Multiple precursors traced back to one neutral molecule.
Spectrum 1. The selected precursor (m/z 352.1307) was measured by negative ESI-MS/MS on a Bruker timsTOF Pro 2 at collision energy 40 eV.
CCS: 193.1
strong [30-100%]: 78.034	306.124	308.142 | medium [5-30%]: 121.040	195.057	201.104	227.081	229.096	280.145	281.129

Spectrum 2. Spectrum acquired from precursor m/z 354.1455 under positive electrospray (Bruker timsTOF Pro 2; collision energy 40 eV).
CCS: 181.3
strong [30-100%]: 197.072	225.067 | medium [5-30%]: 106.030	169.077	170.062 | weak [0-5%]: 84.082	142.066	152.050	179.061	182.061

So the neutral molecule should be 353.1380 from 352.1307 as [M-H]-; 353.1382 from 354.1455 as [M+H]+.
Question: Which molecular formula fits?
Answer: C19H19N3O4
Question: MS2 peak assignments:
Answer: from the [M-H]- precursor, 308.142 C18H18N3O2-, 306.124 C18H16N3O2-, 201.104 C12H13N2O-, 121.040 C6H5N2O-, 78.034 C5H4N-
Question: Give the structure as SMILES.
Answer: O=C(Nc1cccc(C(=O)N2CCCCC2C(=O)O)c1)c1cccnc1
